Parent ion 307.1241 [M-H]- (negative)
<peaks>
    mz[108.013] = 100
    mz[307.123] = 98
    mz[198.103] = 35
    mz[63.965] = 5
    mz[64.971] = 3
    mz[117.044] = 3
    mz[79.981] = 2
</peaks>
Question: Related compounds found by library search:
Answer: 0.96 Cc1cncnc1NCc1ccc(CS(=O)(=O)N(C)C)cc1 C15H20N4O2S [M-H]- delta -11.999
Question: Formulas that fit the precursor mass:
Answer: C14H20N4O2S (+2.2 ppm), C13H22ClF5 (-5.3 ppm), C11H24N4O2S2 (-8.7 ppm); 34 CHNOPSFCl formulas within 10 ppm
Question: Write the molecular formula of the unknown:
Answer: C14H20N4O2S
Question: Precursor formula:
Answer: C14H19N4O2S-
Question: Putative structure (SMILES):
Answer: C1C(S(=O)(=O)NCC)CCN1Cc1cccc2cn[nH]c12
Question: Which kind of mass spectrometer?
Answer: Bruker timsTOF Pro 2
Question: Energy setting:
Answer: 20 eV
Question: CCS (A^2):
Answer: 166.3
